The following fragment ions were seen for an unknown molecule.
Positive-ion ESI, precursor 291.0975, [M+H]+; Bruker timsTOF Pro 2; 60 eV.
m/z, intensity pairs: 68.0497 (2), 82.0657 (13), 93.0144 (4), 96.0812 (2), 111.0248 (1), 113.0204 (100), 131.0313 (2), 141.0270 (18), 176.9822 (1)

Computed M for [M+H]+: 291.0975 - 1.0073 = 290.0902
10 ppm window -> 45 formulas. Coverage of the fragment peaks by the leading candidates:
C12H16F2N2O2S +0.6 ppm, 100%
C9H14F4N2O4 +4.3 ppm, 100%
C12H13F3N2O3 +8.3 ppm, 99%
Fragment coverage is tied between C12H16F2N2O2S and C9H14F4N2O4; the assignment is C12H16F2N2O2S (+0.6 ppm, RDBE 5).
Assign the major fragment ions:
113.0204 C6H3F2+, loss of C6H14N2O2S
82.0657 C5H8N+, loss of C7H9F2NO2S
Fragment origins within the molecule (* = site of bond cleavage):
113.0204 *c1ccc(F)c(F)c1
82.0657 *CC1CCN(*)C1
What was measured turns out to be CNCC1CCN(S(=O)(=O)c2ccc(F)c(F)c2)C1, i.e. C12H16F2N2O2S.
